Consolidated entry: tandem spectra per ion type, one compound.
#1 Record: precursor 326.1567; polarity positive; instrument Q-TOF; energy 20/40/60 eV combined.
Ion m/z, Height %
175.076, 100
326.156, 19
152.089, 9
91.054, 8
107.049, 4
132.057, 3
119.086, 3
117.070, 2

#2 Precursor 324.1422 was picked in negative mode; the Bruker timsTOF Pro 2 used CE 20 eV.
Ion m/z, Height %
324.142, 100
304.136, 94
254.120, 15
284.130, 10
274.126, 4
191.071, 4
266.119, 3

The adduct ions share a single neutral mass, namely 325.1494 from 326.1567 as [M+H]+; 325.1495 from 324.1422 as [M-H]-.
What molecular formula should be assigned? C17H21F2NO3. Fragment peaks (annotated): from the [M-H]- precursor, 304.136 C17H19FNO3-; 284.130 C17H18NO3-; 266.119 C17H16NO2-; 191.071 C11H11O3-. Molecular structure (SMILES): c12ccc(C(=O)N3CCC(F)(F)C(CO)C3)c(O)c1CCCC2.
